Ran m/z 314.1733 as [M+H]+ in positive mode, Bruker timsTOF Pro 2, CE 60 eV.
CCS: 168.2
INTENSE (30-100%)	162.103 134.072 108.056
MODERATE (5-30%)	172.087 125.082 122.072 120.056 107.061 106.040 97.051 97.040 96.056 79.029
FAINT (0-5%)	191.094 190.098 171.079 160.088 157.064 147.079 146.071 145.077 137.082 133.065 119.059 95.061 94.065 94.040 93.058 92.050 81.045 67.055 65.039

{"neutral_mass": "313.1651", "formula": "C15H19N7O", "fragments": "162.103 C9H12N3+; 134.072 C7H8N3+; 125.082 C5H9N4+; 108.056 C5H6N3+; 79.029 C4H3N2+", "groups": "amide, piperidine, pyrimidine", "name": "2-(3-{4H,5H,6H,7H-[1,2,4]triazolo[1,5-a]pyrimidine-4-carbonyl}piperidin-1-yl)pyrimidine", "smiles": "O=C(C1CCCN(c2ncccn2)C1)N1CCCn2ncnc21"}
